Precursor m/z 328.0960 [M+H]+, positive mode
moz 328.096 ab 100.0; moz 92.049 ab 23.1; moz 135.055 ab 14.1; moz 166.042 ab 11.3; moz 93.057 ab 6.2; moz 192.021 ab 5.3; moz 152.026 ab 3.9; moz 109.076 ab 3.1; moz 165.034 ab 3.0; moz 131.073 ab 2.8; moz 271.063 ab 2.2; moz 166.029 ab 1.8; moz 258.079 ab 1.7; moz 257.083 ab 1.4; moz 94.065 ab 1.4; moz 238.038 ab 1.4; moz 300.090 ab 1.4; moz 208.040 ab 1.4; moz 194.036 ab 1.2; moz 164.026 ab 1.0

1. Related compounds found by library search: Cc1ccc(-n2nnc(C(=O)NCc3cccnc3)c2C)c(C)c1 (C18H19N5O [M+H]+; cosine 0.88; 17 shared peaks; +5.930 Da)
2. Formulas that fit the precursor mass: C16H14ClN5O (+0.1 ppm), C15H14N5O2P (+0.6 ppm), C10H15F2N3O7 (+2.8 ppm), C10H18FN3O6S (-4.0 ppm); 34 CHNOPSFCl formulas within 5 ppm
3. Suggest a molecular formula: C16H14ClN5O
4. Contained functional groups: amide; benzene ring; pyridine; aryl chloride
5. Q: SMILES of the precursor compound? Cc1c(C(=O)NCc2cccnc2)nnn1-c1cccc(Cl)c1
6. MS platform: Orbitrap ID-X
7. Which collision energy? NCE 20
